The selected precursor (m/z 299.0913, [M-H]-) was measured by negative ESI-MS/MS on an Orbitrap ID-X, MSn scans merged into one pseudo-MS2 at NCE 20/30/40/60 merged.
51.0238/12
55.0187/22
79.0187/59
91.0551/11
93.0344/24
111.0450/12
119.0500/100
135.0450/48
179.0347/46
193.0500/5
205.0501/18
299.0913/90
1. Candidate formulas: C18H17FOS (+0.5 ppm), C7H18Cl2N8O (+1.7 ppm), C17H16O5 (-4.0 ppm), C13H17F5S (+4.9 ppm); 25 CHNOPSFCl formulas within 5 ppm
2. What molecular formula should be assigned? C17H16O5
3. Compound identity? Farrerol
4. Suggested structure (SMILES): Cc1c(O)c(C)c2c(c1O)C(=O)CC(c1ccc(O)cc1)O2
